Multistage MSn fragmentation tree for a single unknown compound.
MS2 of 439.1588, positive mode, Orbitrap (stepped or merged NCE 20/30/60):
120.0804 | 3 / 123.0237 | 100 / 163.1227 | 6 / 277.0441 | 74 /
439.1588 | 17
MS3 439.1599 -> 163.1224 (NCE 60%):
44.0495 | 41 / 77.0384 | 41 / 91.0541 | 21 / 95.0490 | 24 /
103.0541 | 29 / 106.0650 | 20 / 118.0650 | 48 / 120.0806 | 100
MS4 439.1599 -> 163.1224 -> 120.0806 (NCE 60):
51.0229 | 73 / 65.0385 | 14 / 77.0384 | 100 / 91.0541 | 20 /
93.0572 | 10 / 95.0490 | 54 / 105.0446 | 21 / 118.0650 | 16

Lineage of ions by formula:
C23H24FN4O2S+ -(C13H9FN2O2S)-> C10H15N2+ -(C2H5N)-> C8H10N+
ADDUCT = [M+H]+
FORMULA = C23H23FN4O2S
SMILES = O=C(Nc1nc(CCC(=O)N2CCN(c3ccccc3)CC2)cs1)c1ccc(F)cc1
